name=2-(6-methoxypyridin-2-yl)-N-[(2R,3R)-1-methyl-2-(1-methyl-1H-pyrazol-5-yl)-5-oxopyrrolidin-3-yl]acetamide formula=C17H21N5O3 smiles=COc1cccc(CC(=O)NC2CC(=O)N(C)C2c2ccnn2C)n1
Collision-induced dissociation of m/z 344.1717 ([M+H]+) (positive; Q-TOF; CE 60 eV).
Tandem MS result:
77.0385 36
79.0419 22
79.0541 20
92.0496 22
94.0651 32
95.0605 14
107.0369 27
119.0605 12
121.0761 13
122.0604 100
150.1029 6
178.0982 7
CCS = 181.0
